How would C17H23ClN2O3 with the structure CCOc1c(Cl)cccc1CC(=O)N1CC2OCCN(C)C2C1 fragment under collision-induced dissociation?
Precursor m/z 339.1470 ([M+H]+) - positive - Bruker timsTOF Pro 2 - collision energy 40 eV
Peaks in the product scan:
141.0108 999 C7H6ClO+
143.1184 799 C7H15N2O+
169.0056 679 C8H6ClO2+
169.0421 227 C9H10ClO+
86.0607 182 C4H8NO+
113.0153 157 C6H6Cl+
114.0915 100 C6H12NO+
68.0504 99 C4H6N+
99.0922 89 C5H11N2+
77.0401 61 C6H5+
100.0763 55 C5H10NO+
70.0660 51 C4H8N+
125.0153 48 C7H6Cl+
112.0761 40 C6H10NO+
105.0696 40 C8H9+
293.1060 40 C15H18ClN2O2+
